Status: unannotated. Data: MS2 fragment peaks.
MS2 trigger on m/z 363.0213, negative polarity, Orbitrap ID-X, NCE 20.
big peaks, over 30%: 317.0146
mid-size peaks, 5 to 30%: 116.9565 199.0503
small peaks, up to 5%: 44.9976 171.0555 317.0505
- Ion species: [M+HCOO]-
- Which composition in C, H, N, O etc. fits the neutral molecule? C15H11ClN2O2S
- Structure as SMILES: c1occc1-c1cncc(CNC(=O)c2ccc(Cl)s2)c1
